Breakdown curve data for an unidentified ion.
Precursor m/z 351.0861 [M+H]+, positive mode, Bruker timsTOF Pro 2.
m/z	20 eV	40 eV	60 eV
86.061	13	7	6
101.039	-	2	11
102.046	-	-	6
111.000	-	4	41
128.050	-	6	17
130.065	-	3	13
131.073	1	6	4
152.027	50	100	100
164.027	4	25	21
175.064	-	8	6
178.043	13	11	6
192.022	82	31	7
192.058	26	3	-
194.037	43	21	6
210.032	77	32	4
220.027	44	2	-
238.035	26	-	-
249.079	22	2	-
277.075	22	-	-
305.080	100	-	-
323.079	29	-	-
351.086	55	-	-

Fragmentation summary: 305.080 C14H14ClN4O2+, 220.027 C10H7ClN3O+, 111.000 C6H4Cl+, 86.061 C4H8NO+. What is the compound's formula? C15H15ClN4O4. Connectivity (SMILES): Cc1c(C(=O)N2CCOCC2C(=O)O)nnn1-c1ccccc1Cl.
